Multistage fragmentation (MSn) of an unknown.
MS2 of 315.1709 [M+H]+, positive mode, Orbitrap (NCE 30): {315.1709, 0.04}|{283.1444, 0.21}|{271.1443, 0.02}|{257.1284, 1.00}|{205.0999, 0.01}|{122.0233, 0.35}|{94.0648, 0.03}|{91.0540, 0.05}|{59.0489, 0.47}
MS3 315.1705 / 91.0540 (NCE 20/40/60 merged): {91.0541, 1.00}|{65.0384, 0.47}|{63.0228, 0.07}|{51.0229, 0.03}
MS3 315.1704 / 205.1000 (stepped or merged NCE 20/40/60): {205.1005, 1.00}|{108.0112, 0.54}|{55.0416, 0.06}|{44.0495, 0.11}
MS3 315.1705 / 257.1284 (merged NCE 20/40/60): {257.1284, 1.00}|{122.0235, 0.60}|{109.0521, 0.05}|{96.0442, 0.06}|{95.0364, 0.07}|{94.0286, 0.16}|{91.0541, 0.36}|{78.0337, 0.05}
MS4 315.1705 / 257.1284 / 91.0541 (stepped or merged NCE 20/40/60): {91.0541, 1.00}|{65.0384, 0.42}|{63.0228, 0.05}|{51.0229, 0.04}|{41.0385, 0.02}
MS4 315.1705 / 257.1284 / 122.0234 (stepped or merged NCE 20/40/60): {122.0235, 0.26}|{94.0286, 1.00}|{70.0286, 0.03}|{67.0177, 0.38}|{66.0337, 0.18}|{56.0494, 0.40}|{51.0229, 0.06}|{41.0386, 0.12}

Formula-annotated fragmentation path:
C18H23N2O3+, minus C11H16N2O3 gives C7H7+
C18H23N2O3+, minus C3H6O gives C15H17N2O2+, minus C8H10N2O2 gives C7H7+
C18H23N2O3+, minus C3H6O gives C15H17N2O2+, minus C9H13N gives C6H4NO2+
Formula: C18H22N2O3
Smiles: c1cc(C(=O)NCCCc2ccccc2)cc(OCCOC)n1
Name: 2-(2-methoxyethoxy)-N-(3-phenylpropyl)isonicotinamide
